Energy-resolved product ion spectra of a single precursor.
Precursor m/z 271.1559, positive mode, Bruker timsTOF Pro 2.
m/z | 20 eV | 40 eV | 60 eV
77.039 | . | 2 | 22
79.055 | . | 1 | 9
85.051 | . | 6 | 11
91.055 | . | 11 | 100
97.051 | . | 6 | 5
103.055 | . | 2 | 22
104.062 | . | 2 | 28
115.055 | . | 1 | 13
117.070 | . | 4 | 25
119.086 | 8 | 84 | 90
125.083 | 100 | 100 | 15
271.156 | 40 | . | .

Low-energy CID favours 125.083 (C5H9N4+), whereas high-energy CID favours 91.055 (C7H7+).
1. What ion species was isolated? [M+H]+
2. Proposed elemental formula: C15H18N4O
3. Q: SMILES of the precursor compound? Cc1ccc(C)c(CC(=O)Nc2nncn2C2CC2)c1
4. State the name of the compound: N-(4-cyclopropyl-4H-1,2,4-triazol-3-yl)-2-(2,5-dimethylphenyl)acetamide
